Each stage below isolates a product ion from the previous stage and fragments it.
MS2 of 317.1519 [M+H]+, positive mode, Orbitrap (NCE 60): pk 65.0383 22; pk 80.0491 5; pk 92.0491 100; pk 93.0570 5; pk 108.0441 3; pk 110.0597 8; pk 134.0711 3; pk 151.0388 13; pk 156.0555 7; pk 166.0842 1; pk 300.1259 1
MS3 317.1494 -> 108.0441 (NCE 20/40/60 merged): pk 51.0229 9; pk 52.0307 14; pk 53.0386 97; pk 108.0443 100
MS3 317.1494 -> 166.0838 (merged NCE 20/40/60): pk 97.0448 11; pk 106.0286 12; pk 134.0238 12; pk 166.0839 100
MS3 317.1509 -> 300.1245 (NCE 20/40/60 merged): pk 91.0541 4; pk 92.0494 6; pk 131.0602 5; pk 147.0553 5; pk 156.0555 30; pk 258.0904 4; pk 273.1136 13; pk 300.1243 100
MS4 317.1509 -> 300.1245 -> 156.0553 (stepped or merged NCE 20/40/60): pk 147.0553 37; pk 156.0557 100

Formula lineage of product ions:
C18H17N6+ -(H3N)-> C18H14N5+
Assigned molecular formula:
C18H16N6
Suggested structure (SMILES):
Cc1cccc(-n2ncc3c(NCc4cccnc4)ncnc32)c1
